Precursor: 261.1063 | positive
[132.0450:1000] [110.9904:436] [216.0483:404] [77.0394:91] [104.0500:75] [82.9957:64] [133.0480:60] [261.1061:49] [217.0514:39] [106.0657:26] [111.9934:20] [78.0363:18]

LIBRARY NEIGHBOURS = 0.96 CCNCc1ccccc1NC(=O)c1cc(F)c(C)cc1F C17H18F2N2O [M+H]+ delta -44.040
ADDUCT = [M+H]+
CANDIDATE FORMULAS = C8H15F3N2O4 (+2.4 ppm), C14H16N2OS (+2.7 ppm), C12H21O2PS (-3.7 ppm), C13H21ClOS (-4.4 ppm), C8H19Cl2FN4 (+7.5 ppm); 24 CHNOPSFCl formulas within 10 ppm
FORMULA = C14H16N2OS
FRAGMENTS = 216.0483 C12H10NOS+; 132.0450 C8H6NO+; 110.9904 C5H3OS+; 104.0500 C7H6N+; 82.9957 C4H3S+; 77.0394 C6H5+
NEUTRAL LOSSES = C2H7N (dimethylamine or ethylamine) to 216.0483
DIAGNOSTIC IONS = 77.0394 = phenyl
RDBE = 8
SMILES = CCNCc1ccccc1NC(=O)c1ccsc1
INSTRUMENT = Bruker timsTOF Pro 2
COLLISION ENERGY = 20/40/60 eV combined
CCS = 160.7
